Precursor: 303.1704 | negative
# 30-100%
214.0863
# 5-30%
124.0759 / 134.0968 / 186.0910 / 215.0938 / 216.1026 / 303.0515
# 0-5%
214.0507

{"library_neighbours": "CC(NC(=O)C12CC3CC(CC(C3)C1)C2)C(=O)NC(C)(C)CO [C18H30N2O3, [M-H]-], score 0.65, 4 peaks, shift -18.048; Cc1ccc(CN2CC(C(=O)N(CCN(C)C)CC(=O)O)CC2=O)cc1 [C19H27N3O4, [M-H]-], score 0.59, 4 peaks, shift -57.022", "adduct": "[M-H]-", "formula": "C17H24N2O3", "fragments": "215.0938 C13H13NO2-; 214.0863 C13H12NO2-; 124.0759 C7H10NO-", "groups": "amide, lactam, benzene ring, morpholine", "smiles": "CCN1CCOC(CC(=O)Nc2ccc(C(C)C)cc2)C1=O", "instrument": "Orbitrap ID-X", "collision_energy": "NCE 30%"}
